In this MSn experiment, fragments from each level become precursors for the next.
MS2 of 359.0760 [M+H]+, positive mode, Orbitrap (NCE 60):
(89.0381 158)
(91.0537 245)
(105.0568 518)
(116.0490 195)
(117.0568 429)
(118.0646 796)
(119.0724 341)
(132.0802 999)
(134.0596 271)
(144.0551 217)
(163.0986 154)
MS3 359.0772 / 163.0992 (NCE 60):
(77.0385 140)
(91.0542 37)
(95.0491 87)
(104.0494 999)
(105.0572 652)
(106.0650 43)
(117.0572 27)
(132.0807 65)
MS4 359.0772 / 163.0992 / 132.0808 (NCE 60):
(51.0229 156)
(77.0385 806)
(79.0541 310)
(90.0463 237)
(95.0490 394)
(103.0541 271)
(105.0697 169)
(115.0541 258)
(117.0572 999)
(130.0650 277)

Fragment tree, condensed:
C16H15ClF3N2O2+, minus C6H2ClF3NO gives C10H13NO+, minus CH3O gives C9H10N+
Q: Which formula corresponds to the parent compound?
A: C16H14ClF3N2O2
Q: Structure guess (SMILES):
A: FC(F)(F)c1cnc(Oc2ccc(N3CCOCC3)cc2)c(Cl)c1
